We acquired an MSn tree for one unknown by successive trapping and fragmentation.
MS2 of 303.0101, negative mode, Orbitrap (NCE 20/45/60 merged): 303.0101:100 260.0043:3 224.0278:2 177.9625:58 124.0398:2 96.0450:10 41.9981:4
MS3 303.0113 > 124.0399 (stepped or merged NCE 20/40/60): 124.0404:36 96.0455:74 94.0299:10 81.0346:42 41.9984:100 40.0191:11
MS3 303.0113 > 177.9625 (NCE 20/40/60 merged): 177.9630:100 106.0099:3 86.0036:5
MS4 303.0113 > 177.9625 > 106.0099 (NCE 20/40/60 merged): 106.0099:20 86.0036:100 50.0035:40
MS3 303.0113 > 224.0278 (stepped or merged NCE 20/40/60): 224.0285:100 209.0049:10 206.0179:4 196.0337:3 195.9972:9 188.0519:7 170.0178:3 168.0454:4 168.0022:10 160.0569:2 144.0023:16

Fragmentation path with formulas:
C12H10Cl2FN2O2- -(C6H4Cl2FN)-> C6H6NO2-
C12H10Cl2FN2O2- -(C6H7NO2)-> C6H3Cl2FN- -(Cl2H2)-> C6HFN-
C12H10Cl2FN2O2- -(CH2ClNO)-> C11H8ClFNO-
adduct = [M-H]-
formula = C12H11Cl2FN2O2
smiles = O=C1CCCC(C(=O)Nc2cc(Cl)c(F)c(Cl)c2)N1
